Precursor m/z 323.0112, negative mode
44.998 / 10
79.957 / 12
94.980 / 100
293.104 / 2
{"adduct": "[M+HCOO]-", "formula": "C6H14O8S2", "fragments": "79.957 O3S-", "diagnostic_ions": "79.957 = SO3 radical anion", "class": "Organic acids and derivatives > Organic sulfonic acids and derivatives > Organosulfonic acids and derivatives", "name": "Treosulfan", "smiles": "O(CC(O)C(O)COS(C)(=O)=O)S(C)(=O)=O", "instrument": "Orbitrap ID-X", "collision_energy": "NCE 60%"}
